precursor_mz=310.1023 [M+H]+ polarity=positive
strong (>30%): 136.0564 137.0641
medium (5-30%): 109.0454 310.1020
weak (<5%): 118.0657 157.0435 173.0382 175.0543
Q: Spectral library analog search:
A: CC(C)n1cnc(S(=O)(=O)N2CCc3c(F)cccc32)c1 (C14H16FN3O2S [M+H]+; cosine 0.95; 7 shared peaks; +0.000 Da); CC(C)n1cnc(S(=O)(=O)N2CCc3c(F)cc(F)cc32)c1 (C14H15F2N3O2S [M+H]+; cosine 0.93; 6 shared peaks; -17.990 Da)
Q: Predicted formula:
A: C14H16FN3O2S
Q: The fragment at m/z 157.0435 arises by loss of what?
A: C8H8FNO
Q: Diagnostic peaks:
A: 109.0454 = fluorobenzyl
Q: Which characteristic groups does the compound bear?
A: aniline nitrogen, sulfonamide, benzene ring, imidazole, aryl fluoride
Q: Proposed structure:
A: N1(S(=O)(=O)c2cn(C(C)C)cn2)CCc2cccc(F)c21
Q: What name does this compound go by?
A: 7-fluoro-1-{[1-(propan-2-yl)-1H-imidazol-4-yl]sulfonyl}-2,3-dihydro-1H-indole
Q: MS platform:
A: Bruker timsTOF Pro 2
Q: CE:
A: 20/40/60 eV combined
Q: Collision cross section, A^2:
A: 168.9
